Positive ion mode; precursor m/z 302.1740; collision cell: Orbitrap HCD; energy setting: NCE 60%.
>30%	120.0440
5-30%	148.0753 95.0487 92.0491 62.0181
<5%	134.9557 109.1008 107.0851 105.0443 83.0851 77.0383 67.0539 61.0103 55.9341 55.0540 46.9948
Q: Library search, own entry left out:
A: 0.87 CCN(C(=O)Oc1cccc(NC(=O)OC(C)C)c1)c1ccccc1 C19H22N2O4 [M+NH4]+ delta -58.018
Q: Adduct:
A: [M+H]+
Q: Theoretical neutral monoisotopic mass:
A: 301.1678
Q: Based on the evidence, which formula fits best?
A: C18H23NO3
Q: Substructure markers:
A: 77.0383 = phenyl
Q: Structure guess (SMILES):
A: CCN(C(=O)C12CCC(C)(C(=O)O1)C2(C)C)c1ccccc1
